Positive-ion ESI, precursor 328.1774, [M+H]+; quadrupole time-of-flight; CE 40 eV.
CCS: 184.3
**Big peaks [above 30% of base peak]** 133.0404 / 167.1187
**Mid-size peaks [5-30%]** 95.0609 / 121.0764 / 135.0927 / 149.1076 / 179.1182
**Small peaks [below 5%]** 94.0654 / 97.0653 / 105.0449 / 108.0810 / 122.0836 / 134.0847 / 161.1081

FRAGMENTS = 179.1182 C10H15N2O+, 167.1187 C9H15N2O+, 149.1076 C9H13N2+, 133.0404 C7H5N2O+, 95.0609 C5H7N2+
FORMULA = C17H21N5O2
GROUPS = amide, nitrile, pyrazole
SMILES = Cc1[nH]c(C#N)cc1C(=O)NCC1CCCOC1c1ccnn1C
